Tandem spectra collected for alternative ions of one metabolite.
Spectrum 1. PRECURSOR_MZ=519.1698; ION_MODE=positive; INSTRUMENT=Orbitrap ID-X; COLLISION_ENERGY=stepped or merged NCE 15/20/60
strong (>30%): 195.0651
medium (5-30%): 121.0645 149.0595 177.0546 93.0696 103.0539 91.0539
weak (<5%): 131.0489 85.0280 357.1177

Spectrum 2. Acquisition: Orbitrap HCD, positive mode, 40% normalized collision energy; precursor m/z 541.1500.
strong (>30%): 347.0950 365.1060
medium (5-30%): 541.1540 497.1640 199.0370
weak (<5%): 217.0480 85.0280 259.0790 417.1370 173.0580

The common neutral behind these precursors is 518.1625 from 519.1698 as [M+H]+; 518.1608 from 541.1500 as [M+Na]+.
{"formula": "C22H30O14", "fragments": "from the [M+H]+ precursor, 195.0651 C10H11O4+, 177.0546 C10H9O3+, 149.0595 C9H9O2+, 121.0645 C8H9O+, 93.0696 C7H9+", "np_class": "Terpenoids > Monoterpenoids", "smiles": "C=CC1C2=CCOC(=O)C2=COC1OC1OC(COC2OC(CO)C(O)C(O)C2O)C(O)C(O)C1O", "name": "6'-O-beta-D-Glucosylgentiopicroside", "main_genus": "Gentiana"}
